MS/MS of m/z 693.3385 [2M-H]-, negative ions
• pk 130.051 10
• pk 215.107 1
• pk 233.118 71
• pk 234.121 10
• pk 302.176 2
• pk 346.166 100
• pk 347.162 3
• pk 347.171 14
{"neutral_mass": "347.1733", "formula": "C19H25NO5", "precursor_ion": "C38H49N2O10-", "fragments": "346.166 C19H24NO5-, 233.118 C14H17O3-, 130.051 C5H8NO3-", "smiles": "O=C(O)C1COCCN1C(=O)CCc1cccc(OC2CCCC2)c1", "instrument": "Bruker timsTOF Pro 2", "collision_energy": "40 eV", "ccs": "255.4"}
